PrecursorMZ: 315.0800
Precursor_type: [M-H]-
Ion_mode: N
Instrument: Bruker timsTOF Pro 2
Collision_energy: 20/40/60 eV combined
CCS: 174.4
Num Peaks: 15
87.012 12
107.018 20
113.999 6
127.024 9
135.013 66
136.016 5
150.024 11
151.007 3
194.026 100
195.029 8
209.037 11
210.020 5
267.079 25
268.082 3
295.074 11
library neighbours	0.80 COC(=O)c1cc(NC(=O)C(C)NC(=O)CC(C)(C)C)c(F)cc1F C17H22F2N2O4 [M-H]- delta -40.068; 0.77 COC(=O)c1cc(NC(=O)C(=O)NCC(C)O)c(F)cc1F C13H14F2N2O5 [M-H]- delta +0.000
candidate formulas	C13H14F2N2O5 (+0.6 ppm), C10H21ClN2O5S (+4.1 ppm), C10H14FN6O3P (+7.5 ppm); 67 CHNOPSFCl formulas within 10 ppm
formula	C13H14F2N2O5
rdbe	7
groups	ester, amide, alcohol, methoxy, benzene ring, aryl fluoride
smiles	COC(=O)c1cc(NC(=O)C(=O)NCCCO)c(F)cc1F
